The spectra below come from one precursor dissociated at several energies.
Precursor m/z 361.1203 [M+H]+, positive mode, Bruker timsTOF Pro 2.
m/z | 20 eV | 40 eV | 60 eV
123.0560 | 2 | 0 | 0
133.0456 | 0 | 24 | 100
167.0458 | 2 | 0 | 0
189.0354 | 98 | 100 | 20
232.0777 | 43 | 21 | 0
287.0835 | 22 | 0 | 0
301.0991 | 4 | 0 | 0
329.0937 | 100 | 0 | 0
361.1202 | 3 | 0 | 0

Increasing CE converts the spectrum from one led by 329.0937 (C17H14FN2O4+) to one led by 133.0456 (C9H6F+).
Best-fit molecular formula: C18H17FN2O5
Structure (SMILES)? C(=O)(c1ccc(-c2ccc(F)cc2)o1)N1CCNC(=O)C1CC(=O)OC
Any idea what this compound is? methyl 2-{1-[5-(4-fluorophenyl)furan-2-carbonyl]-3-oxopiperazin-2-yl}acetate
